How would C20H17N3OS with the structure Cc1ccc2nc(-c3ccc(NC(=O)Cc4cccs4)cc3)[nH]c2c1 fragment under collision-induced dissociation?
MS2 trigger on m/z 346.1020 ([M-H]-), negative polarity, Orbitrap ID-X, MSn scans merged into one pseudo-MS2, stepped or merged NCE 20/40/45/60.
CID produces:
41.998=6 (CNO-)
193.076=5 (C13H9N2-)
194.084=32 (C13H10N2-)
220.087=11 (C14H10N3-)
221.095=100 (C14H11N3-)
222.102=14 (C14H12N3-)
248.082=55 (C15H10N3O-)
346.100=54 (C20H16N3OS-)
